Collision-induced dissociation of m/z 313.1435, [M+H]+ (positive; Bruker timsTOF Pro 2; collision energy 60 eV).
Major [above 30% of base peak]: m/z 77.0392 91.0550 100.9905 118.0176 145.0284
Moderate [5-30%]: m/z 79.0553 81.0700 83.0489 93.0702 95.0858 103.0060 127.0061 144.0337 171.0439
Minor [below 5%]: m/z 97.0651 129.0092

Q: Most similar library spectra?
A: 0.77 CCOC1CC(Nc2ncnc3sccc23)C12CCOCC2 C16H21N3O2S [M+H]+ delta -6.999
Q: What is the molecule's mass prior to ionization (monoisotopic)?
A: 312.1353
Q: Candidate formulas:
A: C11H22ClFN4O3 (-0.7 ppm), C14H21ClN4O2 (+2.9 ppm), C13H21N4O3P (+3.5 ppm), C20H16N4 (-4.1 ppm), C14H29ClOS2 (+4.4 ppm); 40 CHNOPSFCl formulas within 10 ppm
Q: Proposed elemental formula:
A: C14H21ClN4O2
Q: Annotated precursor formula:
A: C14H22ClN4O2+
Q: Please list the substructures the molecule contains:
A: pyrimidine; aryl chloride
Q: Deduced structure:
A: CCOC1CC(Nc2ncnc(N)c2Cl)C12CCOCC2
